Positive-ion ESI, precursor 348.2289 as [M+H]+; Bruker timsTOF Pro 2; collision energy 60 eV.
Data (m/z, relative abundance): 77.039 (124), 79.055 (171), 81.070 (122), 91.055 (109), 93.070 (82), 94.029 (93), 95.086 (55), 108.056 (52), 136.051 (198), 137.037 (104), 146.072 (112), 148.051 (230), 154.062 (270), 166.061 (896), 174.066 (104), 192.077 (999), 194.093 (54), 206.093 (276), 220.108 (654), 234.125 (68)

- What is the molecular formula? C19H29N3O3
- Report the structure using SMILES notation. CCOC(=O)c1cnc(N2CCCCC2C2CCCCC2O)nc1C
